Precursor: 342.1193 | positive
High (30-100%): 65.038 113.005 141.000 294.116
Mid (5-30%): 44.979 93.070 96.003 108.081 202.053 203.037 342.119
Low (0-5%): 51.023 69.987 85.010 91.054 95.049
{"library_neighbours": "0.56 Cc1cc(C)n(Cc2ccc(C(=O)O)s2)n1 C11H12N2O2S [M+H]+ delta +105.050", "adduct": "[M+H]+", "candidate_formulas": "C16H23NO3S2 (+0.3 ppm), C10H24N5O2PS2 (+3.3 ppm), C10H21Cl2N7O2 (-4.0 ppm); 32 CHNOPSFCl formulas within 5 ppm", "formula": "C16H23NO3S2", "fragments": "294.116 C15H20NO3S+; 141.000 C6H5O2S+; 113.005 C5H5OS+", "smiles": "c1ccc(S(=O)(=O)N2C3CCC2CC(SC)C3)c(OCC)c1", "instrument": "Orbitrap ID-X, MSn scans merged into one pseudo-MS2", "collision_energy": "merged NCE 20/30/40/60"}
